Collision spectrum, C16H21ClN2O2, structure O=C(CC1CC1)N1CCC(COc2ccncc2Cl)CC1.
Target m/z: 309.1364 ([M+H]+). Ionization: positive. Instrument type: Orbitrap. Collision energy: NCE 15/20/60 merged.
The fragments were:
98.0961 100
180.1382 92
130.0051 9
55.0540 7
44.0493 4
81.0695 4
309.1368 4
79.0539 3
82.0648 2
253.0741 2
